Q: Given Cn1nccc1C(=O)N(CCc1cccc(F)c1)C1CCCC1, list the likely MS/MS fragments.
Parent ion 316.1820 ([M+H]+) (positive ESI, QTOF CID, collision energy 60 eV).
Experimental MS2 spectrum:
strong (>30%): 77.039 83.061 103.055 109.040 123.061
medium (5-30%): 69.070 81.045 82.053
